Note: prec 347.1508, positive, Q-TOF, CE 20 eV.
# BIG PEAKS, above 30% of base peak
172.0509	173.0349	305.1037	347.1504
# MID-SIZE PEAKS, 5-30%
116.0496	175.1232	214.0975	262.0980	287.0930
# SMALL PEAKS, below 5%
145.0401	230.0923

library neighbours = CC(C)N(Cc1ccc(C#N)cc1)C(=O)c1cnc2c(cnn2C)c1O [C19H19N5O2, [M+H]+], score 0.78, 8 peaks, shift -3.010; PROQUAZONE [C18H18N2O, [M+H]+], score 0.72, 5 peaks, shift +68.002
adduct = [M+H]+
neutral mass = 346.1430
formula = C20H18N4O2
neutral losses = C3H6 (propene) to 305.1037
smiles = c1cc(C#N)ccc1CN(C(=O)c1n[nH]c2ccccc2c1=O)C(C)C
